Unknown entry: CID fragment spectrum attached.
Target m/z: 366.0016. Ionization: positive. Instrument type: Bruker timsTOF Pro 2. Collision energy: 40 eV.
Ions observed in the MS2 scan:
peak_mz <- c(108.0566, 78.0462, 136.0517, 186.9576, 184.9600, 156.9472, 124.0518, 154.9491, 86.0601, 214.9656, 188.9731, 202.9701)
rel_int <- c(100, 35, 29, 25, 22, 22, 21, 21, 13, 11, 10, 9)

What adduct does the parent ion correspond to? [M+H]+. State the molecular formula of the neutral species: C12H16BrNO5S. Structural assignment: COc1cc(S(=O)(=O)N2CCOCC2)c(OC)cc1Br.
